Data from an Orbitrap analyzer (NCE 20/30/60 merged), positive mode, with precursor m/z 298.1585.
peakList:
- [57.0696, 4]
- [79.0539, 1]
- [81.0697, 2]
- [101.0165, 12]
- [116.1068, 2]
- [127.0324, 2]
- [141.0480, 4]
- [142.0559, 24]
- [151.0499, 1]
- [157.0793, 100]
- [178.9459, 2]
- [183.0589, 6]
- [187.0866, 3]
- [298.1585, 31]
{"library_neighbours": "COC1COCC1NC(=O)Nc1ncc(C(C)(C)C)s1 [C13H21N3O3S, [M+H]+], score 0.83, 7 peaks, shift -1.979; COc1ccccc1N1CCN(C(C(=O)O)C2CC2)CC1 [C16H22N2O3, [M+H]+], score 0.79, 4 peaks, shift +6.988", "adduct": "[M+H]+", "formula": "C14H23N3O2S", "groups": "alcohol; urea; thiazole", "smiles": "CC(C)(C)c1cnc(NC(=O)NC2CC(O)C2(C)C)s1"}
